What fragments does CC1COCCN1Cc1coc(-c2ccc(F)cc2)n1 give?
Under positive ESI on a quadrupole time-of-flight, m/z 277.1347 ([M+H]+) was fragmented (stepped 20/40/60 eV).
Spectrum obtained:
121.045: 100
176.051: 47 [C10H7FNO+]
101.039: 40
277.135: 39 [C15H18FN2O2+]
148.056: 17 [C9H7FN+]
75.023: 6 [C6H3+]
95.029: 3 [C6H4F+]
129.045: 3
